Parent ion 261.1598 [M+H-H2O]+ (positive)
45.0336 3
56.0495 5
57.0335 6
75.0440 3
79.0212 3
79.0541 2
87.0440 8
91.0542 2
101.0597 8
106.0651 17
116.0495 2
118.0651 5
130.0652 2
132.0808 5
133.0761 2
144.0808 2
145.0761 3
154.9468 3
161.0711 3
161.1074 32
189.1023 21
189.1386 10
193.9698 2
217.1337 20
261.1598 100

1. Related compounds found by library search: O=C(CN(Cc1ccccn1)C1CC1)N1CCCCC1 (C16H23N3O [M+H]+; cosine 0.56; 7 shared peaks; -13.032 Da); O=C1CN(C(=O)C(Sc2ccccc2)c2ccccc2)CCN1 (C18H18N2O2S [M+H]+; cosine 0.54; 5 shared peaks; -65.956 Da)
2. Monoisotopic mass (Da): 278.1630
3. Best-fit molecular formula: C15H22N2O3
4. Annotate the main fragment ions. 217.1337 C13H17N2O+; 189.1386 C12H17N2+; 189.1023 C11H13N2O+; 161.1074 C10H13N2+; 106.0651 C7H8N+
5. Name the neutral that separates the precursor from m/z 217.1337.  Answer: C2H4O
6. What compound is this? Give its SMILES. CCNCc1ccccc1NC(=O)C1OCCOC1C
7. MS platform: Orbitrap ID-X, MSn scans merged into one pseudo-MS2
8. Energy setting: stepped or merged NCE 20/40/45/60
